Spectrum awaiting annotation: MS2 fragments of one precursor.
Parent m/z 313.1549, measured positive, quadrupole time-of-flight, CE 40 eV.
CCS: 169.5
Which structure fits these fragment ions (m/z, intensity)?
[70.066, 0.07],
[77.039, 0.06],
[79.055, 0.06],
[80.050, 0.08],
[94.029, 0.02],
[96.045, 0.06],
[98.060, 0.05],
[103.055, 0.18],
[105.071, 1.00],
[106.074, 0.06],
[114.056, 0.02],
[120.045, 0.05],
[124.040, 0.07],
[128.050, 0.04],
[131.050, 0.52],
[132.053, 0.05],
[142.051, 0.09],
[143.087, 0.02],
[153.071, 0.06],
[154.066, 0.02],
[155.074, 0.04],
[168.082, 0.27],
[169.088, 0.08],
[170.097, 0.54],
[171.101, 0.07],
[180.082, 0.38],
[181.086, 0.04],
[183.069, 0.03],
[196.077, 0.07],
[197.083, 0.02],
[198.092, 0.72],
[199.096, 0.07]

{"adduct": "[M+H]+", "formula": "C18H20N2O3", "smiles": "O=C(O)C1CCN(C(=O)c2cccn2CCc2ccccc2)C1", "name": "1-[1-(2-phenylethyl)-1H-pyrrole-2-carbonyl]pyrrolidine-3-carboxylic acid"}
